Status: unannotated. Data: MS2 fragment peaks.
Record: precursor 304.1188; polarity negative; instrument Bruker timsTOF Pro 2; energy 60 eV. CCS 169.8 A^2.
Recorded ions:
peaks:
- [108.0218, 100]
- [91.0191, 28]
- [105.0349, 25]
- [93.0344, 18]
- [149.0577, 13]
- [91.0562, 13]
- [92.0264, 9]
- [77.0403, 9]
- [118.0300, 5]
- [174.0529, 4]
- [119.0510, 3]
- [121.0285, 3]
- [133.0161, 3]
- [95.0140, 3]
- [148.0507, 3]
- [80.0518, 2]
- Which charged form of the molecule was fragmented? [M-H]-
- Composition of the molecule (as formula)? C16H19NO5
- Canonical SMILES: O=C(O)CC1CCCN1C(=O)c1ccc2c(c1)OCCCO2
- Common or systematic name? 2-[1-(3,4-dihydro-2H-1,5-benzodioxepine-7-carbonyl)pyrrolidin-2-yl]acetic acid
